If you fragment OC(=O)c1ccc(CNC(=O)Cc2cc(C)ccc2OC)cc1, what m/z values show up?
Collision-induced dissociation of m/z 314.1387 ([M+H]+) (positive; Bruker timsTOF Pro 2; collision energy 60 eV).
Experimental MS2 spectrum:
mass/charge      Height
    77.0386          63
    79.0543          45
    91.0543           6
   103.0544          30
   105.0701         100
   107.0494          90
   135.0443          20
   135.0806           3
CCS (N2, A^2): 180.1
